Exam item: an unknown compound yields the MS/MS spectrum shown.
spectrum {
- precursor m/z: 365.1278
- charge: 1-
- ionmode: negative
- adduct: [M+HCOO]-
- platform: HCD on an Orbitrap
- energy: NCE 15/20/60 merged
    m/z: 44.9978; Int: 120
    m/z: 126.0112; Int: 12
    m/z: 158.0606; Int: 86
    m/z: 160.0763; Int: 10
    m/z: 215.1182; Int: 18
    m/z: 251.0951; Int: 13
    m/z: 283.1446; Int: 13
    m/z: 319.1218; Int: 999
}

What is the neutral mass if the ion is [M+HCOO]-? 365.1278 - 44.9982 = 320.1296 Da.
Of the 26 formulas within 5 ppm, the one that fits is C17H21ClN2O2 (+1.4 ppm, RDBE 8).
With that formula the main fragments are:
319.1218 C17H20ClN2O2-, loss of formic acid from the adduct (CH2O2)
158.0606 C10H8NO-, loss of C8H14ClNO3
Fragment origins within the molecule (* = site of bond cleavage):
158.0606 *c1ccc(NC(=O)C2CC2)cc1*
Solution: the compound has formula C17H21ClN2O2 and SMILES O=C(NC1CCCCC1)c1cc(NC(=O)C2CC2)ccc1Cl.
